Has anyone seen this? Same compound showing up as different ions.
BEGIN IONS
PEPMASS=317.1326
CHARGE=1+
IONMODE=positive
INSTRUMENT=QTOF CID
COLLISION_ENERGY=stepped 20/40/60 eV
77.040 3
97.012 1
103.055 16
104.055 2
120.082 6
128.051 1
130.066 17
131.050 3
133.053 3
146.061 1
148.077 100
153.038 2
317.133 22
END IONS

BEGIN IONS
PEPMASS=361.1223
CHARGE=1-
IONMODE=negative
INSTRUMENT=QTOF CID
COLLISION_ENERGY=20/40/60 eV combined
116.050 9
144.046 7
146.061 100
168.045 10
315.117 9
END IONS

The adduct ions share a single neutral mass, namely 316.1253 from 317.1326 as [M+H]+, 316.1241 from 361.1223 as [M+HCOO]-.
- Deduce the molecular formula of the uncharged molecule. C17H20N2O2S
- Give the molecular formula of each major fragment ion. from the [M+H]+ precursor, 148.077 C9H10NO+; 131.050 C9H7O+; 130.066 C9H8N+; 120.082 C8H10N+
- Output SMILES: O=C(CCCc1cccs1)NC1CCCc2[nH]c(=O)ccc21
